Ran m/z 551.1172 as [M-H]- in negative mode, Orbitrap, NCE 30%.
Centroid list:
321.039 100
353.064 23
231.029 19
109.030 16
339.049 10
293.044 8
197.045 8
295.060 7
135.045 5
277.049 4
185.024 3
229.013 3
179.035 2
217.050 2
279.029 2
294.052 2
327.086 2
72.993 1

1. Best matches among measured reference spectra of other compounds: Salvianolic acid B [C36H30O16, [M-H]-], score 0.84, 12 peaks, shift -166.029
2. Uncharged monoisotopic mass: 552.1268
3. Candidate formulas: C16H28Cl2F2N8O5S (-0.7 ppm), C36H16F4N2 (-0.9 ppm), C30H21ClF4N2O2 (+3.1 ppm), C14H33Cl2F2N6O6PS (-3.7 ppm), C28H24O12 (-4.2 ppm); 373 CHNOPSFCl formulas within 5 ppm
4. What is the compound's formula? C28H24O12
5. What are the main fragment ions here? 353.064 C19H13O7-; 339.049 C18H11O7-; 321.039 C18H9O6-; 231.029 C12H7O5-; 109.030 C6H5O2-
6. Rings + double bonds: 17
7. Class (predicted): Phenylpropanoids and polyketides / 2-arylbenzofuran flavonoids
8. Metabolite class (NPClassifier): Shikimates and Phenylpropanoids; Lignans; Neolignans
9. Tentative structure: COC(=O)C1c2c(C=CC(=O)OC(Cc3ccc(O)c(O)c3)C(=O)O)ccc(O)c2OC1c1ccc(O)c(O)c1
10. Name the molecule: Monomethyl lithospermate
11. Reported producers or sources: Salvia miltiorrhiza, Lithospermum erythrorhizon
